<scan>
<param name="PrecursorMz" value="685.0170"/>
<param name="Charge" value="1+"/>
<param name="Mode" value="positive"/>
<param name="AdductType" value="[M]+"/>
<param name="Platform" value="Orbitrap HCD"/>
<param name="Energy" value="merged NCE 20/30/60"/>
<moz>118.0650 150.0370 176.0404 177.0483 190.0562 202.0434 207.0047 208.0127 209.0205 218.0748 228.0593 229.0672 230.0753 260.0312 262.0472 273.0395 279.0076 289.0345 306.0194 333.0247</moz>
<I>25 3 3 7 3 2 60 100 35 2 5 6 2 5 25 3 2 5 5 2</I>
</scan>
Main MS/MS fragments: 260.0312 C12H10N3S2+; 207.0047 C9H7N2S2+; 177.0483 C9H9N2S+
Which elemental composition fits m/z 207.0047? C9H7N2S2+
What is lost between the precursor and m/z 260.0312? C10H12N5O8PS2
What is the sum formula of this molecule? C22H22N8O8PS4+
Compound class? Organoheterocyclic compounds > Lactams > Beta lactams
Substructure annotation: carboxylic acid; amide; lactam; thioether; pyridine; thiazole
Structure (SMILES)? CCON=C(C(=O)NC1C(=O)N2C(C(=O)O)=C(Sc3nc(-c4cc[n+](C)cc4)cs3)CSC12)c1nsc(NP(=O)(O)O)n1
Compound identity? ceftaroline
